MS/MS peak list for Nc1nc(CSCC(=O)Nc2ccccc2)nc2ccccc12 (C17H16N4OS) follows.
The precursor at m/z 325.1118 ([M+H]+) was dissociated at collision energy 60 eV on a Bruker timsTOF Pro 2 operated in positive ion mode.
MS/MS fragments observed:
Weak, ≤ 5 %	143.061	146.072
Medium, 5–30 %	102.034	119.061	159.079	173.017	190.044
Strong, > 30 %	129.045
